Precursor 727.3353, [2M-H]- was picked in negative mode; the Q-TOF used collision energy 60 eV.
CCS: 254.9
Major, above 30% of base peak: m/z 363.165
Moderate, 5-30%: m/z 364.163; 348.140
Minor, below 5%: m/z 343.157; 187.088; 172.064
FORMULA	C18H22F2N4O2
FRAGMENTS	187.088 C11H11N2O-
SMILES	COc1cccc(-c2nc(C(=O)NC3CCN(CC(F)F)C3)c(C)[nH]2)c1
